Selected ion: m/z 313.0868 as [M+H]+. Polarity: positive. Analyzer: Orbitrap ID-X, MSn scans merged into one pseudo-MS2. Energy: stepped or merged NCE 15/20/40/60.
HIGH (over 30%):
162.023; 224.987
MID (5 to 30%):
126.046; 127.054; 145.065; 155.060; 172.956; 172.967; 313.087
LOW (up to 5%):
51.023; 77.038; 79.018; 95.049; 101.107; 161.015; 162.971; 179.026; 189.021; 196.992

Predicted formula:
C15H18Cl2N2O
Fragmentation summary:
224.987 C11H7Cl2O+, 196.992 C10H7Cl2+, 162.023 C10H7Cl+
Which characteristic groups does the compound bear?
secondary amine; tertiary amine; benzene ring; furan; aryl chloride
Please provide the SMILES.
CN(C)CCNCc1ccc(-c2cc(Cl)cc(Cl)c2)o1
